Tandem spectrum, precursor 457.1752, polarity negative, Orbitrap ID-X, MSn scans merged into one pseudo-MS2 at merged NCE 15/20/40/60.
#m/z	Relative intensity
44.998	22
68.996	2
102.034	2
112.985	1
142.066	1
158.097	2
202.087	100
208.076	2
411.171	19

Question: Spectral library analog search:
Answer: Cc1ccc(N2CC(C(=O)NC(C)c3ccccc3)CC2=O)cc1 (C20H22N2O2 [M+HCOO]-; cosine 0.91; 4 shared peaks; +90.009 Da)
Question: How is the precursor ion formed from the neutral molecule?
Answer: [M+HCOO]-
Question: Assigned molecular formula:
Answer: C26H24N2O3
Question: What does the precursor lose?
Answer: CH2O2 (formic acid from the adduct) to 411.171
Question: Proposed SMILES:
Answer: O=C1OC2(CCN(C(=O)NC(c3ccccc3)c3ccccc3)CC2)c2ccccc21
